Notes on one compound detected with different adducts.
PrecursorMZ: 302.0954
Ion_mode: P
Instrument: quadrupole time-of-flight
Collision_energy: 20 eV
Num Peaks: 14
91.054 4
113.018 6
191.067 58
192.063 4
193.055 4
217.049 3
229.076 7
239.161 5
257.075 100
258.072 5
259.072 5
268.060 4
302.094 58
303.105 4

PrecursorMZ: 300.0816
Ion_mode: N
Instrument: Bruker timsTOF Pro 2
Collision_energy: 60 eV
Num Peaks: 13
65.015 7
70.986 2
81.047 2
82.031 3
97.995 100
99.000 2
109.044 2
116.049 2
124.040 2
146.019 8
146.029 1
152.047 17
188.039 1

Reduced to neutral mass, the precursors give 301.0881 from 302.0954 as [M+H]+, 301.0889 from 300.0816 as [M-H]-.
FORMULA: C15H15N3O2S
FRAGMENTS: from the [M-H]- precursor, 97.995 C3H2N2S-; 82.031 C4H4NO-; 65.015 C3HN2-
SMILES: O=C1CCC(C(=O)Nc2nc(Cc3ccccc3)cs2)N1
NAME: (2R)-N-(4-benzyl-1,3-thiazol-2-yl)-5-oxopyrrolidine-2-carboxamide
